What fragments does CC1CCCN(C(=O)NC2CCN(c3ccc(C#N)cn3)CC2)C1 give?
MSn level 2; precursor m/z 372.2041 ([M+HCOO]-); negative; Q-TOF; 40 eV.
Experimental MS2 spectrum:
(171.069 91) (227.090 13) (227.095 100) (326.202 9)
